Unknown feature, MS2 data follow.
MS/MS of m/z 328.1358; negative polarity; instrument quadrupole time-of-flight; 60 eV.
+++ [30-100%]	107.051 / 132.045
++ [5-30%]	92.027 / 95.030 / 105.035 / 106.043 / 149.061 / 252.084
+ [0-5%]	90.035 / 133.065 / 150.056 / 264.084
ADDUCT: [M-H]-
FORMULA: C19H20FNO3
SMILES: Cc1ccc(C(=O)NC2(c3ccc(F)cc3)CCOCC2)c(O)c1
